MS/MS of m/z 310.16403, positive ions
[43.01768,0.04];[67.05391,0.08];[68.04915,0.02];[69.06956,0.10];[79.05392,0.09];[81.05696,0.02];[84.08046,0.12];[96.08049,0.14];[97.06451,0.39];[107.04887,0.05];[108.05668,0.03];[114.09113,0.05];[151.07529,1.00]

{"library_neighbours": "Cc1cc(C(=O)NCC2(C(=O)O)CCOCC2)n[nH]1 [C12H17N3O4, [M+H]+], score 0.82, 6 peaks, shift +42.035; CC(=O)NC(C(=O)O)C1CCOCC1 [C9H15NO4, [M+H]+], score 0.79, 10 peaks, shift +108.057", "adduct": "[M+H]+", "neutral_mass": "309.1576", "formula": "C16H23NO5", "fragments": "151.07529 C9H11O2+, 97.06451 C6H9O+, 96.08049 C6H10N+, 84.08046 C5H10N+, 69.06956 C5H9+", "diagnostic_ions": "107.04887 = hydroxybenzyl", "smiles": "COc1ccc(CC(=O)NCC2(O)CCOCC2)cc1OC", "instrument": "Orbitrap ID-X", "collision_energy": "NCE 60"}
